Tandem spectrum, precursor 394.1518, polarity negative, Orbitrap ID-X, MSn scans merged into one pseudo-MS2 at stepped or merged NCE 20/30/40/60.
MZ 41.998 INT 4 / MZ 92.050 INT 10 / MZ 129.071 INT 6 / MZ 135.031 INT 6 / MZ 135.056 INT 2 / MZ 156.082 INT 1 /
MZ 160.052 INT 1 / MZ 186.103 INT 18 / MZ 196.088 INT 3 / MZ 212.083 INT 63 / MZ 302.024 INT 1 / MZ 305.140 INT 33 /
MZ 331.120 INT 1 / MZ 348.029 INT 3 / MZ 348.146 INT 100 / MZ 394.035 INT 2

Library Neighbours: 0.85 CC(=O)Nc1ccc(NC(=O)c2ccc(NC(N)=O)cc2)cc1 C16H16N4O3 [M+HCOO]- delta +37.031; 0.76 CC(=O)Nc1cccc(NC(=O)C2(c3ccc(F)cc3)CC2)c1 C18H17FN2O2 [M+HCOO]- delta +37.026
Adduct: [M+HCOO]-
Formula: C19H19N5O2
Fragments: 348.146 C19H18N5O2-; 305.140 C18H17N4O-; 212.083 C12H10N3O-; 186.103 C11H12N3-; 92.050 C6H6N-
Diagnostic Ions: 41.998 = cyanate
Groups: amide, urea, benzene ring, pyrazole
Name: 4-(carbamoylamino)-N-[3-(3,5-dimethylphenyl)-1H-pyrazol-5-yl]benzamide
Smiles: Cc1cc(C)cc(-c2cc(NC(=O)c3ccc(NC(N)=O)cc3)n[nH]2)c1
